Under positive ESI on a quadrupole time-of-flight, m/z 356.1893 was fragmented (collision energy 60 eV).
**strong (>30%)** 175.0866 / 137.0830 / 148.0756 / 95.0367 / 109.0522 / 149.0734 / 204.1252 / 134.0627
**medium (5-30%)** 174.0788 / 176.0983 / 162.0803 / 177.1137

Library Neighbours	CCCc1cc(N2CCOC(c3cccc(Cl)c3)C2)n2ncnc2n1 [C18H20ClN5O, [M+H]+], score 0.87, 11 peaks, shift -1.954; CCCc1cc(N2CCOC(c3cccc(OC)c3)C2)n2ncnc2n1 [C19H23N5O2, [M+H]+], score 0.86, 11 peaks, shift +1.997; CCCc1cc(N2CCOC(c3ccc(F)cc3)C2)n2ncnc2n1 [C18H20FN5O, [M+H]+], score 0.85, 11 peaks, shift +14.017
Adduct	[M+H]+
Formula	C19H22FN5O
Rdbe	11
Groups	benzene ring; morpholine; pyrimidine; aryl fluoride
Smiles	CCCc1cc(N2CCOC(c3ccc(F)c(C)c3)C2)n2ncnc2n1
